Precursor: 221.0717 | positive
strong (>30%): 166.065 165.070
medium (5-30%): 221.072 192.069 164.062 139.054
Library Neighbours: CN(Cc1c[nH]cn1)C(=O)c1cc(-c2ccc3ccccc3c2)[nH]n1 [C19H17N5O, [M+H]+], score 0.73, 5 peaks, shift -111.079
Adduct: [M+H]+
Candidate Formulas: C8H13ClF4 (+1.1 ppm), C14H8N2O (+3.5 ppm), C13H13ClO (-4.9 ppm); 6 CHNOPSFCl formulas within 5 ppm
Formula: C14H8N2O
Instrument: Orbitrap ID-X
Collision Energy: 60% (normalized)
